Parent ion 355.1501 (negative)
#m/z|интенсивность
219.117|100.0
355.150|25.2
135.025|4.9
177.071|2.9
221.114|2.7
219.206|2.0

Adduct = [M-H]-
Neutral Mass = 356.1570
Formula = C17H25FN2O3S
Smiles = CC(C)S(=O)(=O)NCC1CCCN(C(=O)Cc2cccc(F)c2)C1
Name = N-({1-[2-(3-fluorophenyl)acetyl]piperidin-3-yl}methyl)propane-2-sulfonamide
Instrument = Bruker timsTOF Pro 2
Collision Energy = 20 eV
Ccs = 181.6
